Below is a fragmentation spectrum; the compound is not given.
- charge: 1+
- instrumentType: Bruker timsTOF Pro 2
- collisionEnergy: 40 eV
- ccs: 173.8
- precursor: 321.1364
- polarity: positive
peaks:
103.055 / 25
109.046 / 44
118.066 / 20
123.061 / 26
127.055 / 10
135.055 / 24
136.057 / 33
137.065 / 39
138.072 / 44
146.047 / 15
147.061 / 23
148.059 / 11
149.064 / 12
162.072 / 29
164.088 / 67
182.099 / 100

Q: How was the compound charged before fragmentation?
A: [M+H]+
Q: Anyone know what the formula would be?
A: C15H17FN4O3
Q: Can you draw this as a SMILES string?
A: Cc1nonc1CNC(=O)N1CCOC(c2ccccc2F)C1
Q: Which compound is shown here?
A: 2-(2-fluorophenyl)-N-[(4-methyl-1,2,5-oxadiazol-3-yl)methyl]morpholine-4-carboxamide
